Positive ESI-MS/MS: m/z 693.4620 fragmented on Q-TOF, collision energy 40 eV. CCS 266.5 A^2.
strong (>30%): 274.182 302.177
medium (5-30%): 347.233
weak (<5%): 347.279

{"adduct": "[2M+H]+", "neutral_mass": "346.2256", "formula": "C20H30N2O3", "fragments": "347.233 C20H31N2O3+; 302.177 C18H24NO3+; 274.182 C17H24NO2+", "smiles": "CCNC(=O)C1(NC(=O)CCOc2ccc(C(C)C)cc2)CCCC1", "name": "N-ethyl-1-{3-[4-(propan-2-yl)phenoxy]propanamido}cyclopentane-1-carboxamide"}
